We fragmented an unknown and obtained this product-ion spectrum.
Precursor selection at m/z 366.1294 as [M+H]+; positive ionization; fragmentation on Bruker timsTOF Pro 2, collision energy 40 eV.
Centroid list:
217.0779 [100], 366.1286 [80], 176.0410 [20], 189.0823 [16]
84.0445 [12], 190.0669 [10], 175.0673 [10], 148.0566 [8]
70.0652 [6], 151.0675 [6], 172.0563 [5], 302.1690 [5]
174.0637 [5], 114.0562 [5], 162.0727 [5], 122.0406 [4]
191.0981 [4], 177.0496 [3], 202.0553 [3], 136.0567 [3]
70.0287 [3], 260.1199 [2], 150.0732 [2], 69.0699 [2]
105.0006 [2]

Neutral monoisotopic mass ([M+H]+): 366.1294 - 1.0073 = 365.1221 Da
A 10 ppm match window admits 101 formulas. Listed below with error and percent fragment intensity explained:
C12H15F4N7O2 -0.6 ppm, 98%
C19H24ClNO2S +1.4 ppm, 97%
C18H24NO3PS +1.8 ppm, 99%
C13H19F3N5O2P -2.0 ppm, 98%
C17H20FN3O3S +3.2 ppm, 100%
While C17H20FN3O3S and C18H24NO3PS explain an equal share of the peaks, the assignment goes to C17H20FN3O3S (+3.2 ppm, RDBE 9).
Product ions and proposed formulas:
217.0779 C12H10FN2O+, loss of C5H11NO2S
189.0823 C11H10FN2+, loss of C6H11NO3S
175.0673 C10H8FN2+, loss of C7H13NO3S
84.0445 C4H6NO+, loss of C13H15FN2O2S
70.0652 C4H8N+, loss of C13H13FN2O3S
Fragment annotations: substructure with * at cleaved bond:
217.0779 *C(=O)c1c(C)nn(-c2ccc(F)cc2)c1C
189.0823 *c1c(C)nn(-c2ccc(F)cc2)c1C
Best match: Cc1nn(-c2ccc(F)cc2)c(C)c1C(=O)N1CCS(=O)(=O)C(C)C1 [C17H20FN3O3S]
